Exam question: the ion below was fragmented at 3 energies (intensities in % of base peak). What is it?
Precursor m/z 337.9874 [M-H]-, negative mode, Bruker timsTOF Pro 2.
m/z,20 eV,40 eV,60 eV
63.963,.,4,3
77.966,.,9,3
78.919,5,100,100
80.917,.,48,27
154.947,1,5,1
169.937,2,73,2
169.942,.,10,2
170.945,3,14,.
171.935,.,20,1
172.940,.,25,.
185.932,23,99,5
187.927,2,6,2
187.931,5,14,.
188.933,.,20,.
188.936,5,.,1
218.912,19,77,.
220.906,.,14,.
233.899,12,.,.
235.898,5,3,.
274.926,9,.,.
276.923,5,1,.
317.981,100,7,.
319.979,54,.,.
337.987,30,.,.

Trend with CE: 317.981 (C11H13BrNO3S-) dominant early, 78.919 (Br-) dominant late.
Major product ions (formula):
317.981 C11H13BrNO3S-; 218.912 C6H4BrO2S-; 172.940 C6H3BrF-; 78.919 Br-
Suggest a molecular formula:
C11H15BrFNO3S
What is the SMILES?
CC(C)C(CO)NS(=O)(=O)c1cc(Br)ccc1F
